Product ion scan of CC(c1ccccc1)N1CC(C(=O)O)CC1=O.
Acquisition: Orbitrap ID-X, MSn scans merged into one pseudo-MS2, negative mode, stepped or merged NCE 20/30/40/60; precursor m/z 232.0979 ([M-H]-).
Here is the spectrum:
40.0190/0.11 "C2H2N-"|118.0659/0.05 "C8H8N-"|146.0606/0.04 "C9H8NO-"|188.1075/0.23 "C12H14NO-"|202.0869/0.05 "C12H12NO2-"
232.0973/1.00 "C13H14NO3-"
